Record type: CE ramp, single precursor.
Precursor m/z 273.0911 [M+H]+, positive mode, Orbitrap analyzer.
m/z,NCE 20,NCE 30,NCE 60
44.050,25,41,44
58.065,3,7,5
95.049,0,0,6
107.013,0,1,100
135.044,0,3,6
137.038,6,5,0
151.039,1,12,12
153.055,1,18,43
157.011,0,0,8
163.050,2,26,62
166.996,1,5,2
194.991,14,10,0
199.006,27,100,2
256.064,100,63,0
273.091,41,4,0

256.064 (C11H14NO4S+) rules the low-energy spectrum, and 107.013 (C6H3O2+) rules the high-energy one.
Fragments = 256.064 C11H14NO4S+, 199.006 C8H7O4S+, 107.013 C6H3O2+, 44.050 C2H6N+
Formula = C11H16N2O4S
Smiles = CN(CCN)S(=O)(=O)c1ccc2c(c1)OCCO2
